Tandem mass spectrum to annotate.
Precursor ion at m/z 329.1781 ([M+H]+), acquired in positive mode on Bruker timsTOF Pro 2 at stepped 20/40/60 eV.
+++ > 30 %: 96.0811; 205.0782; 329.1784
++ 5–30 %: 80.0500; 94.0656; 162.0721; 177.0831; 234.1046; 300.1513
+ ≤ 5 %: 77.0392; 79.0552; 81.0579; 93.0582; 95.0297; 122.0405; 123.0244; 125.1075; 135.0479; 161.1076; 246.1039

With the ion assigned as [M+H]+, the free molecule has mass 329.1781 - 1.0073 = 328.1708.
Formula: C18H21FN4O, +2.7 ppm, RDBE 10 (one of 39 candidates at 10 ppm).
Assign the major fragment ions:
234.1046 C12H13FN3O+, loss of C6H9N
205.0782 C11H10FN2O+, loss of C7H12N2
177.0831 C10H10FN2+, loss of C8H12N2O
96.0811 C6H10N+, loss of C12H12FN3O
94.0656 C6H8N+, loss of C12H14FN3O
So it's CC1(c2nnc(-c3cccc(F)c3)o2)CN(CC23CNCC2C3)C1, which fits C18H21FN4O.
